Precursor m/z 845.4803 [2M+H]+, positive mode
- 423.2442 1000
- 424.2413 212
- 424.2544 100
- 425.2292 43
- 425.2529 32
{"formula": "C21H34N4O3S", "instrument": "Bruker timsTOF Pro 2", "collision_energy": "20 eV"}
